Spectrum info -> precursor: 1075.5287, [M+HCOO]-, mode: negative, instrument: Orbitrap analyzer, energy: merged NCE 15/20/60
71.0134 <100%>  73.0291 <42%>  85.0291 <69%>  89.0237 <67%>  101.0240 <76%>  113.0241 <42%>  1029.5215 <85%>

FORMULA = C51H82O21
FRAGMENTS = 1029.5215 C51H81O21-; 101.0240 C4H5O3-; 89.0237 C3H5O3-; 85.0291 C4H5O2-; 71.0134 C3H3O2-
NP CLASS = Terpenoids / Steroids / Furostane steroids
SMILES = CC1=C(CCC(C)COC2OC(CO)C(O)C(O)C2O)OC2CC3C4CC=C5CC(OC6OC(CO)C(OC7OC(C)C(O)C(O)C7O)C(O)C6OC6OC(C)C(O)C(O)C6O)CCC5(C)C4CCC3(C)C12
NAME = Pseudoprotodioscin
REPORTED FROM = Smilax china, Dioscorea panthaica, Smilax stans, Asparagus cochinchinensis, among others
